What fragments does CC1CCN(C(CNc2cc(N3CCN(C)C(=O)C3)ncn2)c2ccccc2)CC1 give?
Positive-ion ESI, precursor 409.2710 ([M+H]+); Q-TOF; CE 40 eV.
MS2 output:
225.114[5]
239.130[13]
282.172[4]
310.167[100]
